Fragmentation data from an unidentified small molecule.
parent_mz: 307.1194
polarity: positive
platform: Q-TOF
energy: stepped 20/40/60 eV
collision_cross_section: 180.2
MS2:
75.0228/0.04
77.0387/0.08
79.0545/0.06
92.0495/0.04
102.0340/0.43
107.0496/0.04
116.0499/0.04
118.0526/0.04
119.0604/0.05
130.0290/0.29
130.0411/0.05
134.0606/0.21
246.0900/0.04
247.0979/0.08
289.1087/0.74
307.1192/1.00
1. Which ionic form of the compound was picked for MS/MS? [M+H]+
2. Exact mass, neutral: 306.1117
3. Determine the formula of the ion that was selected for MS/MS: C17H15N4O2+
4. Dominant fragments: 289.1087 C17H13N4O+; 247.0979 C15H11N4+; 130.0290 C8H4NO+; 102.0340 C7H4N+; 77.0387 C6H5+
5. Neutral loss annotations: H2O (water) to 289.1087
6. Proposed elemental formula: C17H14N4O2
7. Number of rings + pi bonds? 13
8. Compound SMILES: c1(-c2ccc(C)o2)n[nH]c(NC(=O)c2cccc(C#N)c2)c1C
